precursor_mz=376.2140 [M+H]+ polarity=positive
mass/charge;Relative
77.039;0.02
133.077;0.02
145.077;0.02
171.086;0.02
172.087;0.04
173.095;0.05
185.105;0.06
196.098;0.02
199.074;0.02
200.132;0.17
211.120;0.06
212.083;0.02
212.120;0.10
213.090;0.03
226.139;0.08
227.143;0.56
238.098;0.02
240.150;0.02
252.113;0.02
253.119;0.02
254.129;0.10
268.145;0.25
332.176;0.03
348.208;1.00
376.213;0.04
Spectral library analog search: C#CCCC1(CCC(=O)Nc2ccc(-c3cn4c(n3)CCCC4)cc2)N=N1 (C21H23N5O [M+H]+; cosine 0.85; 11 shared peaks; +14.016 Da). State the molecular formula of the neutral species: C22H25N5O. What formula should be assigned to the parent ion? C22H26N5O+. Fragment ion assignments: 348.208 C22H26N3O+, 268.145 C16H18N3O+, 200.132 C13H16N2+. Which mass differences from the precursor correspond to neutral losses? N2 (nitrogen) to 348.208. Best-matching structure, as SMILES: C#CCCC1(CCC(=O)Nc2cccc(-c3cn4c(n3)C(C)CCC4)c2)N=N1. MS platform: Bruker timsTOF Pro 2. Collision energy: stepped 20/40/60 eV. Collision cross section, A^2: 197.8.
